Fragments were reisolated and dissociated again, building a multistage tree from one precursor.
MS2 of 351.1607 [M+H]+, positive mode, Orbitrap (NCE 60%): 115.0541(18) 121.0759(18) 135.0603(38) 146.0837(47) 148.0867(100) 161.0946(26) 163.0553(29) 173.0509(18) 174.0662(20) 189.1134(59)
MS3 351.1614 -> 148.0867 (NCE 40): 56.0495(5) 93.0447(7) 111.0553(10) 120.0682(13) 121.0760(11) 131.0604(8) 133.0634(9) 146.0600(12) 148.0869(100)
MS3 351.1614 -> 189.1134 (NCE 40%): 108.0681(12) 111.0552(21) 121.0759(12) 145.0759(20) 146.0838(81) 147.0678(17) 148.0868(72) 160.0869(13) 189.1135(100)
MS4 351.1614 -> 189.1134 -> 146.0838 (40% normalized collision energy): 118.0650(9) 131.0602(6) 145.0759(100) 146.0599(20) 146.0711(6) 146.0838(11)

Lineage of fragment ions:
C20H20FN4O+ -(C10H7FO)-> C10H13N4+ -(CH3N2)-> C9H10N2+
FORMULA	C20H19FN4O
SMILES	Cc1cc(C)n(-c2ccc(NC(=O)C3CC3c3ccc(F)cc3)cn2)n1
